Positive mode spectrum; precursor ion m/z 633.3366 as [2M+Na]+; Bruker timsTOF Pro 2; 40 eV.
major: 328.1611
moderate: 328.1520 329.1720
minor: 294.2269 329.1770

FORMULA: C16H23N3O3
PRECURSOR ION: C32H46N6NaO6+
RDBE: 7
